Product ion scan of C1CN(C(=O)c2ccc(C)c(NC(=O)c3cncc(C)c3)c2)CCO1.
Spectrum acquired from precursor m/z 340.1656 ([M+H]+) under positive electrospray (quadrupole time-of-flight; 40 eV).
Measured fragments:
Moderate, 5 to 30%: [92.050 [C6H6N+], 172.076 [C11H10NO+], 198.092]
Intense, over 30%: [120.045 [C7H6NO+], 225.103 [C14H13N2O+], 253.098 [C15H13N2O2+]]
